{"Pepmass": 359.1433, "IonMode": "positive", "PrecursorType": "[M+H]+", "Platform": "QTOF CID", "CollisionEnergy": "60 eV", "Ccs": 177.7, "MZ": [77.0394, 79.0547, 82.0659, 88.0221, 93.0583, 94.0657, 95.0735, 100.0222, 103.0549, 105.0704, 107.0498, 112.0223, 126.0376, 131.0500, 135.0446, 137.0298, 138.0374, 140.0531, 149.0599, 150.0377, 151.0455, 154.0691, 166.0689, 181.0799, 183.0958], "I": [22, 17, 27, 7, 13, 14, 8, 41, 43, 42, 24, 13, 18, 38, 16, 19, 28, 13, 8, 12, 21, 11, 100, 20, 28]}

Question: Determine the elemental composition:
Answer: C19H22N2O3S
Question: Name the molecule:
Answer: 4-{3-[4-(4-methyl-1,3-thiazol-2-yl)piperidin-1-yl]-3-oxopropyl}benzoic acid
Question: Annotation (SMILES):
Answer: Cc1csc(C2CCN(C(=O)CCc3ccc(C(=O)O)cc3)CC2)n1
